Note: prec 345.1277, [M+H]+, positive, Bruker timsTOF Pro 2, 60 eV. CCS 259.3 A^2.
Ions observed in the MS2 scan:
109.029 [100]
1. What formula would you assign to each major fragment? 109.029 C6H5O2+
2. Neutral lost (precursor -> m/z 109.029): C12H16N2OS
3. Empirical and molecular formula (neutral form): C18H20N2O3S
4. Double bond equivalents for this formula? 10
5. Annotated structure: Cc1ccoc1C(=O)N1CSCC1C(=O)Nc1cccc(C)c1C
6. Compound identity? N-(2,3-dimethylphenyl)-3-(3-methylfuran-2-carbonyl)-1,3-thiazolidine-4-carboxamide
